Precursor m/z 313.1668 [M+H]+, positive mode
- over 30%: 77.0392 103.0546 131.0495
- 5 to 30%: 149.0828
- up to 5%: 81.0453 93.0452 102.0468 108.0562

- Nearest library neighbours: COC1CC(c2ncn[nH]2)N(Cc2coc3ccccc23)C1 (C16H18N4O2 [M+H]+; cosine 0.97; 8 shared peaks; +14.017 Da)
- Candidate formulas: C12H23F3N4S (-0.1 ppm), C17H20N4O2 (+2.9 ppm), C13H28O6S (-3.6 ppm); 31 CHNOPSFCl formulas within 10 ppm
- State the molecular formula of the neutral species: C17H20N4O2
- Composition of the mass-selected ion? C17H21N4O2+
- Inferred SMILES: COC1CC(c2nc(C)n[nH]2)N(Cc2coc3ccccc23)C1
- Any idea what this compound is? 5-[(2S,4R)-1-[(1-benzofuran-3-yl)methyl]-4-methoxypyrrolidin-2-yl]-3-methyl-1H-1,2,4-triazole
- Which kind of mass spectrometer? Bruker timsTOF Pro 2
- Collision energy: 60 eV
- Collision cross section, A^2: 171.6
